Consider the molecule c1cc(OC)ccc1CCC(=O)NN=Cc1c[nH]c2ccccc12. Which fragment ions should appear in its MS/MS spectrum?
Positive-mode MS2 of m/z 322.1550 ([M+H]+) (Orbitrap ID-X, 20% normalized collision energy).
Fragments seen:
121.065 20 C8H9O+
136.075 2 C8H10NO+
143.060 26 C9H7N2+
160.087 72 C9H10N3+
322.155 100 C19H20N3O2+
